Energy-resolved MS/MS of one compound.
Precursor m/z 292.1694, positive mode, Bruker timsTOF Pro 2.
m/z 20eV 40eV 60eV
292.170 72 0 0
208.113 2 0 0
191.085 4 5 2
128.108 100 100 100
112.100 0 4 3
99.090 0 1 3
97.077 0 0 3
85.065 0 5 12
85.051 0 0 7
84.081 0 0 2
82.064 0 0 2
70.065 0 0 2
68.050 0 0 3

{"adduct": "[M+H]+", "formula": "C12H25N3O3S", "smiles": "C1CN(CCNC(=O)CCCC)CCN1S(C)(=O)=O", "name": "N-[2-(4-methanesulfonylpiperazin-1-yl)ethyl]pentanamide"}
